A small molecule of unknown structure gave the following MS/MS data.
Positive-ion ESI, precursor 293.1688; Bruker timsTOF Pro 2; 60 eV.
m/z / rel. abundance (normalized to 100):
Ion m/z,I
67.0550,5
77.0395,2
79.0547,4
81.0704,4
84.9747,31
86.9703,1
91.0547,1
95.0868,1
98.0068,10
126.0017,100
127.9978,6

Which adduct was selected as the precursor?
[M+H]+
Neutral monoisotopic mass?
292.1609
Write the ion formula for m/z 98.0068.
C4H4NS+
Which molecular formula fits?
C16H24N2OS
How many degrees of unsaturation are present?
6
Compound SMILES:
n1scc(C(=O)N2CCCC3(CCCCCC3)C2)c1C
